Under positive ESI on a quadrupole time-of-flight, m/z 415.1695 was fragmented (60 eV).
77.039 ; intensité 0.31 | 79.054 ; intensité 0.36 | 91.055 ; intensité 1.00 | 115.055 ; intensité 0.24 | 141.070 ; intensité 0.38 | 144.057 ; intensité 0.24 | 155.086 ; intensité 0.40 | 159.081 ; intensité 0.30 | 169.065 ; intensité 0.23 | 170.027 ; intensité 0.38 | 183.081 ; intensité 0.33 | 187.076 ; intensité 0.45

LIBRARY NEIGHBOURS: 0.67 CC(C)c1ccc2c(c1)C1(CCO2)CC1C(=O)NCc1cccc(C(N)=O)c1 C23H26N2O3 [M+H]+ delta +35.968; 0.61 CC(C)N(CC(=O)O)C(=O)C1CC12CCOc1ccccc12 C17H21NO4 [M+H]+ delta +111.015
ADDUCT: [M+H]+
FORMULA: C22H26N2O4S
FRAGMENTS: 187.076 C12H11O2+, 183.081 C13H11O+, 170.027 C7H8NO2S+, 155.086 C12H11+, 141.070 C11H9+, 91.055 C7H7+, 79.054 C6H7+, 77.039 C6H5+
DIAGNOSTIC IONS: 91.055 = benzyl/tropylium, 77.039 = phenyl
SMILES: CC(C)c1ccc2c(c1)C1(CCO2)CC1C(=O)NCc1cccc(S(N)(=O)=O)c1
